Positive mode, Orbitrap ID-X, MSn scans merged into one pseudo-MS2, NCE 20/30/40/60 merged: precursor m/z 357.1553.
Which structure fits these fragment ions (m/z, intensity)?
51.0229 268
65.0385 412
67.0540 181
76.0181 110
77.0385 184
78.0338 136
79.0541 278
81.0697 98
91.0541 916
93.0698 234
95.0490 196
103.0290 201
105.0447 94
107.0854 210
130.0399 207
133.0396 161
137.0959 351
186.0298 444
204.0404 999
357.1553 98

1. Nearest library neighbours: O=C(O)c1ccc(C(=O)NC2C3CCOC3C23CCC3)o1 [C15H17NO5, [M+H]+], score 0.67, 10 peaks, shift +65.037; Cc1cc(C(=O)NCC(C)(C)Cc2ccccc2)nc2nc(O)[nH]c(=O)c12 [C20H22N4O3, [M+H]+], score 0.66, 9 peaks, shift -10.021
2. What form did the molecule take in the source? [M+H]+
3. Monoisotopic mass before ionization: 356.1485
4. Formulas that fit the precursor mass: C18H28O3S2 (+0.1 ppm), C10H24N6O6S (+0.6 ppm), C18H20N4O4 (-1.2 ppm), C17H28Cl2F2O (-1.4 ppm), C11H17FN10O3 (+3.1 ppm); 37 CHNOPSFCl formulas within 5 ppm
5. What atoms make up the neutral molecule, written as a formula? C18H20N4O4
6. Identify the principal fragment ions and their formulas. 204.0404 C9H6N3O3+, 186.0298 C9H4N3O2+, 137.0959 C9H13O+, 93.0698 C7H9+, 91.0541 C7H7+, 79.0541 C6H7+, 65.0385 C5H5+, 51.0229 C4H3+
7. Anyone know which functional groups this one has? amide, pyridine, pyrimidine
8. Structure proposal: Cc1cc(C(=O)NC2C3CCOC3C23CCC3)nc2[nH]c(=O)[nH]c(=O)c12
